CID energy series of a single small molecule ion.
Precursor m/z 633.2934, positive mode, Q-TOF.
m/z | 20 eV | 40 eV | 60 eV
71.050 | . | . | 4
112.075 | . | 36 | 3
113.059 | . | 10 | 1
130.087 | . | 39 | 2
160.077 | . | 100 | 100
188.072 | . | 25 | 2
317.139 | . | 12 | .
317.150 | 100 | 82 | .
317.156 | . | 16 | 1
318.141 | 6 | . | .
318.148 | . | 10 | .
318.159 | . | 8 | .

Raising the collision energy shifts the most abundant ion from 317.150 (C17H21N2O4+) to 160.077 (C10H10NO+).
{"adduct": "[2M+H]+", "fragments": "317.150 C17H21N2O4+; 188.072 C11H10NO2+; 160.077 C10H10NO+; 130.087 C6H12NO2+; 113.059 C6H9O2+; 112.075 C6H10NO+", "formula": "C17H20N2O4", "smiles": "COc1ccc2[nH]cc(CC(=O)NC3CC(CC(=O)O)C3)c2c1"}
